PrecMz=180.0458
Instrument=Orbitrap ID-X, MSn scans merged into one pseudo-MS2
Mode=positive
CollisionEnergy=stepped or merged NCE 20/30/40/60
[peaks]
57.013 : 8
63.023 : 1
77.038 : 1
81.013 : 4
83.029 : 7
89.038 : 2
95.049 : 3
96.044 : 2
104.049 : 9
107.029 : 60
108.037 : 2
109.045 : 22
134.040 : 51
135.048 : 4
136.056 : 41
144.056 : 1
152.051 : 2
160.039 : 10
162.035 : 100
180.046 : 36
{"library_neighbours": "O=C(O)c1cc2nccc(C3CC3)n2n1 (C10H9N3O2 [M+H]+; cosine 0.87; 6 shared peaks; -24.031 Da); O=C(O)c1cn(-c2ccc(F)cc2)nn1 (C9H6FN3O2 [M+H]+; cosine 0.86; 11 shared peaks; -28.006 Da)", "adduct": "[M+H]+", "formula": "C9H6FNO2", "fragments": "162.035 C9H5FNO+; 160.039 C9H6NO2+; 136.056 C8H7FN+; 135.048 C8H6FN+; 134.040 C8H5FN+; 109.045 C7H6F+", "smiles": "O=C(O)c1c[nH]c2cccc(F)c12", "name": "4-FLUORO-1H-INDOLE-3-CARBOXYLIC ACID"}
